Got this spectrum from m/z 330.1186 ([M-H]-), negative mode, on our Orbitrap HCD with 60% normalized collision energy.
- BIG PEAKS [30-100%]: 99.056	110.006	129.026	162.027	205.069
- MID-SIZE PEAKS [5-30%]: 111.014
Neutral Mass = 331.1256
Formula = C13H16F3N5O2
Rdbe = 7
Groups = amide, piperazine, pyrimidine, trifluoromethyl
Smiles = CC(=O)NCC(=O)N1CCN(c2cc(C(F)(F)F)ncn2)CC1
